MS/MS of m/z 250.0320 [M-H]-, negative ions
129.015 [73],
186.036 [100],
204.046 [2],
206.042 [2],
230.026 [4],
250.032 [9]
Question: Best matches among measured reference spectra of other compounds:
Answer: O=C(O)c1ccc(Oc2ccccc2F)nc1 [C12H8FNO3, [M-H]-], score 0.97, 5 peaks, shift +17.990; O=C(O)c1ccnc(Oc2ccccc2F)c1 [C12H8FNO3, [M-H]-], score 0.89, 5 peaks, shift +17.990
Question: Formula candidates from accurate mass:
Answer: C12H7F2NO3 (-0.5 ppm), C8H14NO4PS (+4.6 ppm), C15H9NOS (-4.8 ppm); 14 CHNOPSFCl formulas within 5 ppm
Question: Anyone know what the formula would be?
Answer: C12H7F2NO3
Question: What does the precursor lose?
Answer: FH (hydrogen fluoride) to 230.026
Question: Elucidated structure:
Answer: O=C(O)c1ccnc(Oc2ccc(F)cc2F)c1
Question: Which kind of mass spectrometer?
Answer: Orbitrap ID-X
Question: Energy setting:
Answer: 20% (normalized)
